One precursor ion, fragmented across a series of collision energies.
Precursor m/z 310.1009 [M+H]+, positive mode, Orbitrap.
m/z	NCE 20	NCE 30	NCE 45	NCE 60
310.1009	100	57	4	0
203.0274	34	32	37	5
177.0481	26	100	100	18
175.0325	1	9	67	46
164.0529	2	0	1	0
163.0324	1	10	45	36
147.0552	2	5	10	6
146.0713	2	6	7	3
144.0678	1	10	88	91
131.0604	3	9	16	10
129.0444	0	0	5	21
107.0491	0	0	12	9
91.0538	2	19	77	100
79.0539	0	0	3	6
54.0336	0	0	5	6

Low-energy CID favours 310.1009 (C17H16N3OS+), whereas high-energy CID favours 91.0538 (C7H7+).
Question: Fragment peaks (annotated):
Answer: 203.0274 C10H7N2OS+; 177.0481 C9H9N2S+; 175.0325 C9H7N2S+; 163.0324 C8H7N2S+; 131.0604 C8H7N2+; 129.0444 C8H5N2+; 91.0538 C7H7+
Question: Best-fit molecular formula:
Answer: C17H15N3OS
Question: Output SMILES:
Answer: c1ccccc1CNC(=O)CSc1ncnc2ccccc12
